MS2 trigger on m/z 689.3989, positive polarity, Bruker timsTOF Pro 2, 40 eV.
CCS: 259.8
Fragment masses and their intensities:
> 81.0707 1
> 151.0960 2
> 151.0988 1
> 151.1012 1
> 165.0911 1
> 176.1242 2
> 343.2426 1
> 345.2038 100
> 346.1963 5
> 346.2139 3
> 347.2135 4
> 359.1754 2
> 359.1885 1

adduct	[2M+H]+
formula	C17H24N6O2
smiles	COCCN(Cc1cccnc1)C(=O)C1Cn2c(C)nnc2CN1C
